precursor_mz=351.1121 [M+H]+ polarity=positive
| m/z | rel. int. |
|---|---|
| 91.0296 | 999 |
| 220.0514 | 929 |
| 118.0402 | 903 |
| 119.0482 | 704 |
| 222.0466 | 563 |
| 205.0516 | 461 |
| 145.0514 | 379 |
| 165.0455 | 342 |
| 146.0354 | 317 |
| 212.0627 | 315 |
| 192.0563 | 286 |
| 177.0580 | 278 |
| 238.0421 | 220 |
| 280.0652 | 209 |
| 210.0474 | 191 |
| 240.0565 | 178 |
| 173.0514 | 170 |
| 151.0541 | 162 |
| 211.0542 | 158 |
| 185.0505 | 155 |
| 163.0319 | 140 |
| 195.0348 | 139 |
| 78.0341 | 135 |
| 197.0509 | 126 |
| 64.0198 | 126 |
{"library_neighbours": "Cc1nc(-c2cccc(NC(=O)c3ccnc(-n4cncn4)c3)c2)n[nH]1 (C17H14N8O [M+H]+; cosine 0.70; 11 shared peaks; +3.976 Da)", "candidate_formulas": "C12H22ClF3N2O2S (+1.6 ppm), C16H11FN8O (+2.4 ppm), C15H16ClFN6O (-2.8 ppm); 104 CHNOPSFCl formulas within 10 ppm", "formula": "C16H11FN8O", "fragments": "205.0516 C9H6FN4O+; 145.0514 C7H5N4+; 91.0296 C5H3N2+", "name": "N-[4-fluoro-3-(1H-1,2,4-triazol-3-yl)phenyl]-2-(1H-1,2,4-triazol-1-yl)pyridine-4-carboxamide", "smiles": "O=C(Nc1ccc(F)c(-c2nc[nH]n2)c1)c1ccnc(-n2cncn2)c1", "instrument": "Bruker timsTOF Pro 2", "collision_energy": "60 eV", "ccs": "188.5"}
